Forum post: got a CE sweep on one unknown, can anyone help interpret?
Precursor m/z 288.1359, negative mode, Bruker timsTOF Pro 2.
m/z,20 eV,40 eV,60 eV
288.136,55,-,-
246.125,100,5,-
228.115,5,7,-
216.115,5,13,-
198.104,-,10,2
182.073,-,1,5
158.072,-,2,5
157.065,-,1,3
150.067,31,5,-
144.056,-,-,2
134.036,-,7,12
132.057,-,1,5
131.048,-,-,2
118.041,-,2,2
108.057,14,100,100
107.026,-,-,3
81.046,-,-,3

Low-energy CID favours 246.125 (C13H16N3O2-), whereas high-energy CID favours 108.057 (C5H6N3-).
ADDUCT	[M-H]-
FRAGMENTS	246.125 C13H16N3O2-, 216.115 C12H14N3O-, 150.067 C7H8N3O-, 134.036 C6H4N3O-, 108.057 C5H6N3-
FORMULA	C15H19N3O3
SMILES	CC(=O)Nc1cccnc1NC(=O)C1CCOC1C1CC1
